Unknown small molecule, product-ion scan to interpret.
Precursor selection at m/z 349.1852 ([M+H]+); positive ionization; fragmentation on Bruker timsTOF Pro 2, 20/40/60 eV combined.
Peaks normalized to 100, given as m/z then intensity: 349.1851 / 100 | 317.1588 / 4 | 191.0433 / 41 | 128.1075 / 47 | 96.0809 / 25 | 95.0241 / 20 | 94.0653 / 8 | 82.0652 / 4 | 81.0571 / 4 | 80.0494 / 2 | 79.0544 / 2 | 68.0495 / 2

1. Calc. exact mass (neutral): 348.1773
2. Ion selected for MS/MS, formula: C15H24F3N4O2+
3. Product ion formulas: 191.0433 C7H6F3N2O+; 128.1075 C7H14NO+; 96.0809 C6H10N+
4. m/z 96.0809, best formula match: C6H10N+
5. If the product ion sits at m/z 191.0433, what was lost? C8H18N2O
6. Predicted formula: C15H23F3N4O2
7. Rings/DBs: 5
8. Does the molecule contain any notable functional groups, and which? amide; methoxy; tertiary amine; pyrrolidine; pyrazole; trifluoromethyl
9. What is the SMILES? COC1CC(CN(C)C(=O)c2cnn(CCC(F)(F)F)c2)N(C)C1
